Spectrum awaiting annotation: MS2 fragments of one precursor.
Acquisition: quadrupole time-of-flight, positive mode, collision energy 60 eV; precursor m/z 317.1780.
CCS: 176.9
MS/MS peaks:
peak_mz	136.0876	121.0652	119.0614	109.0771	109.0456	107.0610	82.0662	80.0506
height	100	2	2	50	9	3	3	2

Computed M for [M+H]+: 317.1780 - 1.0073 = 316.1707
Accurate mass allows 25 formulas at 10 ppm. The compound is C17H21FN4O (+2.5 ppm, 9 rings plus double bonds).
Main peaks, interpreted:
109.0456 C7H6F+, loss of C10H16N4O; fluorobenzyl
82.0662 C5H8N+, loss of C12H14FN3O
The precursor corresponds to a C17H21FN4O species with structure CCN(Cc1cccc(F)c1)C(=O)C1NCCc2c1cnn2C.
